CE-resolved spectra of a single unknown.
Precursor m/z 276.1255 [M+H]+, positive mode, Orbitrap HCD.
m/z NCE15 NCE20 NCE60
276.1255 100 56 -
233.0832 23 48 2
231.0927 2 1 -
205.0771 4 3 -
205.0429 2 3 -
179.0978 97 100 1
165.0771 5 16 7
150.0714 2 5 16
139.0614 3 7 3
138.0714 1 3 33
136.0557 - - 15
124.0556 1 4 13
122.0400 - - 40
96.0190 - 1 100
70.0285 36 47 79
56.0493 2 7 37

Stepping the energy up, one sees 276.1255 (C13H15FN5O+) lose its lead to 96.0190 (C3H2N3O+).
Question: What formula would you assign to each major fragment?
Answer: 233.0832 C11H10FN4O+, 179.0978 C10H12FN2+, 165.0771 C7H9N4O+, 150.0714 C9H9FN+, 138.0714 C8H9FN+, 136.0557 C8H7FN+, 124.0556 C7H7FN+, 122.0400 C7H5FN+
Question: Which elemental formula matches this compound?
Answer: C13H14FN5O
Question: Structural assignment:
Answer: O=C(c1cn[nH]n1)N1CCN(c2ccc(F)cc2)CC1
